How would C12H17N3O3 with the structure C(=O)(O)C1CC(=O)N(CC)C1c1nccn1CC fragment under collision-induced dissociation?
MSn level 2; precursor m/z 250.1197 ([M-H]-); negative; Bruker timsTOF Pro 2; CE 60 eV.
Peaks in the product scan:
81.0455|11 [C4H5N2-]
106.0532|14
107.0610|100 [C6H7N2-]
